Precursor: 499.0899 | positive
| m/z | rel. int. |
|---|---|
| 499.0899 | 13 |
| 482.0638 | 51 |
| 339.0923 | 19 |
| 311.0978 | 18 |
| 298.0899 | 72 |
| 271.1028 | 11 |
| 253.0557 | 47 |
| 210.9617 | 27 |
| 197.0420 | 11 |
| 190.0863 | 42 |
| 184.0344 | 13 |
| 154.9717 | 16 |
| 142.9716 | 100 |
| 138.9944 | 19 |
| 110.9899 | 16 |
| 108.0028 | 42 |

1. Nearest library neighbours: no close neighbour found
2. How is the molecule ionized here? [M+H]+
3. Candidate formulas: C24H20FN2O5PS (+2.3 ppm), C23H22ClF3N2OS2 (+2.4 ppm), C25H23ClN2O3S2 (-2.5 ppm), C20H21Cl2FN6O2S (+3.7 ppm); 284 CHNOPSFCl formulas within 5 ppm
4. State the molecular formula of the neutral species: C25H23ClN2O3S2
5. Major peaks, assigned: 482.0638 C25H21ClNO3S2+, 298.0899 C17H16NO2S+, 210.9617 C9H4ClO2S+, 197.0420 C13H9S+, 184.0344 C12H8S+, 154.9717 C7H4ClS+, 142.9716 C6H4ClS+, 108.0028 C6H4S+
6. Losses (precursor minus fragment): H3N (ammonia) to 482.0638
7. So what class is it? Morpholines
8. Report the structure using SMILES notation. O=C1NC(c2ccc(N3CCOCC3)cc2)(c2ccsc2)CC(O)=C1Sc1ccccc1Cl
9. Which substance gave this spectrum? GNE-140
10. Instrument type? Orbitrap ID-X, MSn scans merged into one pseudo-MS2
11. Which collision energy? NCE 20/30/40/60 merged
